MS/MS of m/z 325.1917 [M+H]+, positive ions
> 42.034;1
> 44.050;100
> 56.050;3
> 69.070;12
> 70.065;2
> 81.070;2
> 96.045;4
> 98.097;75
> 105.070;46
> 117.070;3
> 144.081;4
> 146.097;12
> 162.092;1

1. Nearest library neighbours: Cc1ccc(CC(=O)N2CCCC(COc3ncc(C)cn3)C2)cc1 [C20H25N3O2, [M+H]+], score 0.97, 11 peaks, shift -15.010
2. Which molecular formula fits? C20H24N2O2
3. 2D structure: c1ccc(CC(=O)N2CCCC(COc3ccncc3)C2)cc1C
4. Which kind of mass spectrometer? Orbitrap ID-X
5. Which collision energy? 60% (normalized)
